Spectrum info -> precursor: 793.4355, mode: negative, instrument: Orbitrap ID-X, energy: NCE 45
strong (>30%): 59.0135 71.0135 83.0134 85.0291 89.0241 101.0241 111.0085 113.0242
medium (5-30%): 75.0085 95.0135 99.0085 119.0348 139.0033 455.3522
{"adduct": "[M-H]-", "formula": "C42H66O14", "smiles": "O1C(CO)C(O)C(O)C(O)C1OC1C(O)C(OC2CCC3(C)C(CCC4(C)C3CC=C3C5CC(C)(C)CCC5(C(=O)O)CCC34C)C2(C)C)OC(C(=O)O)C1O", "name": "Calenduloside G", "main_family": "Araliaceae"}
